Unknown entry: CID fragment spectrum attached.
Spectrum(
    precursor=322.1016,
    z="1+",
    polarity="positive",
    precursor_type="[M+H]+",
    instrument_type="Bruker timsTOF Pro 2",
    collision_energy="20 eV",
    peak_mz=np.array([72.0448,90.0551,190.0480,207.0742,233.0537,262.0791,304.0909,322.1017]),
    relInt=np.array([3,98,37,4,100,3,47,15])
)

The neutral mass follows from [M+H]+ as 322.1016 - 1.0073 = 321.0943 Da.
10 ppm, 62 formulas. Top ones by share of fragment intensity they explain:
C12H14F3N3O4 +2.1 ppm, 100%
C10H11N9O4 +2.9 ppm, 100%
C10H19N5O3S2 +4.3 ppm, 100%
C10H11F4N7O -5.6 ppm, 100%
C15H13F2N3O3 +5.7 ppm, 100%
Equal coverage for C12H14F3N3O4 and C10H11N9O4 in the MS/MS; the formula we report is C12H14F3N3O4 (+2.1 ppm, RDBE 6).
Fragment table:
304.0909 C12H13F3N3O3+, loss of water (H2O)
262.0791 C10H11F3N3O2+, loss of acetic acid (C2H4O2)
233.0537 C9H8F3N2O2+, loss of C3H7NO2
207.0742 C8H10F3N2O+, loss of C4H5NO3
190.0480 C8H7F3NO+, loss of C4H8N2O3
90.0551 C3H8NO2+, loss of C9H7F3N2O2
72.0448 C3H6NO+, loss of C9H9F3N2O3
Substructures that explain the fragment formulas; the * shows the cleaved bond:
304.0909 *C(=O)CCNC(=O)NCc1cccnc1OCC(F)(F)F
262.0791 *CNC(=O)NCc1cccnc1OCC(F)(F)F
233.0537 *C(=O)NCc1cccnc1OCC(F)(F)F
207.0742 *NCc1cccnc1OCC(F)(F)F
Matched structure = 3-[({[2-(2,2,2-trifluoroethoxy)pyridin-3-yl]methyl}carbamoyl)amino]propanoic acid, C12H14F3N3O4, O=C(O)CCNC(=O)NCc1cccnc1OCC(F)(F)F
